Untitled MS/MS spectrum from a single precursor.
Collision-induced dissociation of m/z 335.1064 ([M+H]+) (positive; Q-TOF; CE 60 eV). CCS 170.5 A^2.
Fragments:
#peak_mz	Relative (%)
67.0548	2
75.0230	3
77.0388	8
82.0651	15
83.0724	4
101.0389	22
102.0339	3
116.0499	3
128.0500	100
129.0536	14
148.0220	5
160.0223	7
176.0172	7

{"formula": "C16H18N2O4S", "groups": "ester; methoxy; sulfonamide; benzene ring; pyridine", "smiles": "COC(=O)C1(NS(=O)(=O)c2cccc3cccnc23)CCCC1"}
